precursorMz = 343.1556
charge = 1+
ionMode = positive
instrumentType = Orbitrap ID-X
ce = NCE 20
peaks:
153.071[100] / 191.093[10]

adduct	[M+H]+
neutral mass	342.1492
formula	C18H19FN4O2
fragments	191.093 C9H11N4O+, 153.071 C9H10FO+
groups	amide; methoxy; benzene ring; pyridine; pyrazole; aryl fluoride
smiles	COc1ccc(C(C)NC(=O)Cn2nc(C)c3cccnc32)cc1F
